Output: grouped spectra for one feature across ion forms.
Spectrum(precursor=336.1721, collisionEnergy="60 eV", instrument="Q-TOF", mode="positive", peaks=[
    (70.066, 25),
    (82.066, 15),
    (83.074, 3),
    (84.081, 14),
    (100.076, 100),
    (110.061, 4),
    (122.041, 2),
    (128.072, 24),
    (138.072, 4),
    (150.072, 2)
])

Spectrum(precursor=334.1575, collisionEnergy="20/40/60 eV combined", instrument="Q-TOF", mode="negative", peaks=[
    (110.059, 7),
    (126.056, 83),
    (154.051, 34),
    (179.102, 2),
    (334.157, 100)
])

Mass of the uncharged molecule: 335.1648 from 336.1721 as [M+H]+; 335.1648 from 334.1575 as [M-H]-.
formula: C17H22FN3O3
fragments: from the [M-H]- precursor, 154.051 C7H8NO3-, 126.056 C6H8NO2-
smiles: O=C(O)C1CCCN1CC(=O)N1CCN(c2ccc(F)cc2)CC1
